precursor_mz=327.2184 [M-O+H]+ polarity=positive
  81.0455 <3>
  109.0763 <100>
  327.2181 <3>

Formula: C19H26N4O2
Fragments: 109.0763 C6H9N2+
Groups: alcohol, urea, benzene ring, imidazole
Name: 3-[1-(hydroxymethyl)cyclopentyl]-1-[2-(1-methyl-1H-imidazol-2-yl)-1-phenylethyl]urea
Smiles: C1CCC(CO)(NC(=O)NC(Cc2nccn2C)c2ccccc2)C1
Instrument: Bruker timsTOF Pro 2
Collision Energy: 20 eV
Ccs: 179.2
